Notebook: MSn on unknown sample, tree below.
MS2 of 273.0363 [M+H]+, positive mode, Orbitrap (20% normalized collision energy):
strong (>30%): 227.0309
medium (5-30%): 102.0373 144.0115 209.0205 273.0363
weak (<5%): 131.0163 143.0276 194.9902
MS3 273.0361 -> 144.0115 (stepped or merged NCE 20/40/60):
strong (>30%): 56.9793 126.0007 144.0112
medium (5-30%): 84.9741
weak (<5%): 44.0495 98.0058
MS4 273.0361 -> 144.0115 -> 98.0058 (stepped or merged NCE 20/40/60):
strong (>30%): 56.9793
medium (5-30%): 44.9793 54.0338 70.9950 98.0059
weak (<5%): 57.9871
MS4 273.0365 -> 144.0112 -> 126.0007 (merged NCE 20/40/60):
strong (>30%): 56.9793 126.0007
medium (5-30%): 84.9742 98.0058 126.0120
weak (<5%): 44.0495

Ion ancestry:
C10H13N2O3S2+ -(C5H7NOS)-> C5H6NO2S+ -(CH2O2)-> C4H4NS+
C10H13N2O3S2+ -(C5H7NOS)-> C5H6NO2S+ -(H2O)-> C5H4NOS+
Formula: C10H12N2O3S2
Smiles: Cc1nc(C(=O)NC2(C(=O)O)CCSC2)cs1
